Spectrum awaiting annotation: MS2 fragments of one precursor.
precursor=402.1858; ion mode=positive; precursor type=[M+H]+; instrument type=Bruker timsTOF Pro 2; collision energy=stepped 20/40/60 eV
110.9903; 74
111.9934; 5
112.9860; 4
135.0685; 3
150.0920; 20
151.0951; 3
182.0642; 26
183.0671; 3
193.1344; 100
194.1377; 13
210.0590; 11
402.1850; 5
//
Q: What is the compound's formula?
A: C21H27N3O3S
Q: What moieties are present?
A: amide, methoxy, aniline nitrogen, benzene ring, piperazine, thiophene
Q: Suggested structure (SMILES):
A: COc1cccc(N2CCN(C(=O)C(NC(=O)c3cccs3)C(C)C)CC2)c1
